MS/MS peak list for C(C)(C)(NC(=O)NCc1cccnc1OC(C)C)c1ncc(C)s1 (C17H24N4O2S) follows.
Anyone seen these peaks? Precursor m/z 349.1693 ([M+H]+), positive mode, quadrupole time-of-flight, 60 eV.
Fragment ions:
73.0109 = 0.29, 75.0068 = 0.02, 80.0498 = 0.07 C5H6N+, 100.0224 = 0.14 C4H6NS+, 108.0451 = 0.18 C6H6NO+, 112.0224 = 0.05, 140.0536 = 1.00 C7H10NS+, 142.0491 = 0.05
CCS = 184.0
